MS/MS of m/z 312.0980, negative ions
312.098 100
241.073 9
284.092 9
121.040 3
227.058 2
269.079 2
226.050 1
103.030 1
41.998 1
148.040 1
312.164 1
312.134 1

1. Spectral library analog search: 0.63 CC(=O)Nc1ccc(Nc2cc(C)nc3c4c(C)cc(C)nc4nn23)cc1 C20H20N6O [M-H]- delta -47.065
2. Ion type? [M-H]-
3. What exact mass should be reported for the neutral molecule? 313.1063
4. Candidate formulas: C10H24N3O2PS2 (+1.7 ppm), C9H12FN9O3 (+1.8 ppm), C15H18F2NO2P (+3.0 ppm), C16H15N3O4 (-3.1 ppm), C14H14F3N3O2 (+4.7 ppm); 22 CHNOPSFCl formulas within 5 ppm
5. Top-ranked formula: C16H15N3O4
6. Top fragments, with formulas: 121.040 C6H5N2O-
7. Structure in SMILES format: COc1cc(C=NNC(=O)c2ccncc2)ccc1OC(C)=O
8. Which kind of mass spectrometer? Orbitrap ID-X
9. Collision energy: NCE 20
